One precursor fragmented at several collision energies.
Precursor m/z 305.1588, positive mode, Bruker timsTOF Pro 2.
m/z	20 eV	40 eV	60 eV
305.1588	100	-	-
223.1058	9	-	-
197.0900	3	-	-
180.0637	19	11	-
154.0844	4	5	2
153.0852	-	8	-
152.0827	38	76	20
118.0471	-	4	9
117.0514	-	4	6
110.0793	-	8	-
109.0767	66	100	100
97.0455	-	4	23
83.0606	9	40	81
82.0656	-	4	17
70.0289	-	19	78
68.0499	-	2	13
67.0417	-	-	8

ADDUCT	[M+H]+
FRAGMENTS	180.0637 C7H9F3NO+; 152.0827 C7H10N3O+; 83.0606 C4H7N2+; 82.0656 C5H8N+; 70.0289 C3H4NO+; 68.0499 C4H6N+
FORMULA	C13H19F3N4O
SMILES	CC(NC(=O)N1CCC(C(F)(F)F)CC1)c1cnn(C)c1
NAME	N-[1-(1-methyl-1H-pyrazol-4-yl)ethyl]-4-(trifluoromethyl)piperidine-1-carboxamide
